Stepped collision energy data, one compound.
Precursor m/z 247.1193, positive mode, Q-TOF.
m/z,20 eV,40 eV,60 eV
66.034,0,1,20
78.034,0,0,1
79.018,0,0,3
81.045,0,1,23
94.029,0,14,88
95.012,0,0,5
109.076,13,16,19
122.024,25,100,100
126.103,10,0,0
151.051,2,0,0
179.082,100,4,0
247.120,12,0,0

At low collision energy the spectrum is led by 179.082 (C9H11N2O2+); at high energy, 122.024 (C6H4NO2+) takes over.
Anyone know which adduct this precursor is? [M+H]+
Q: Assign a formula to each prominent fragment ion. 179.082 C9H11N2O2+; 122.024 C6H4NO2+; 109.076 C6H9N2+; 94.029 C5H4NO+; 81.045 C4H5N2+; 66.034 C4H4N+
Chemical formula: C12H14N4O2
Structure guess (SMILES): O=C(NCCCn1cccn1)c1ccc(O)nc1
